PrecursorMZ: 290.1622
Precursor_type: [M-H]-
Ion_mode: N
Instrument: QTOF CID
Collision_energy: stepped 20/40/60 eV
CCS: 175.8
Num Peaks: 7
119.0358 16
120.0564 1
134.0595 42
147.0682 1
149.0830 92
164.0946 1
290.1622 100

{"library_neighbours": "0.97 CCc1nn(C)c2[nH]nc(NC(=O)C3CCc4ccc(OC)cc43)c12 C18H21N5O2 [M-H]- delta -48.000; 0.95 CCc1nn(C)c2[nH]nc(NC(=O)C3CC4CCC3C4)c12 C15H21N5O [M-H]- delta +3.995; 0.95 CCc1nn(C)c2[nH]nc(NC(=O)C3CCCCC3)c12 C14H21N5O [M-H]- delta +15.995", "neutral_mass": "291.1695", "formula": "C14H21N5O2", "groups": "amide; pyrazole", "smiles": "CCc1nn(C)c2[nH]nc(NC(=O)C3CCCOC3C)c12"}
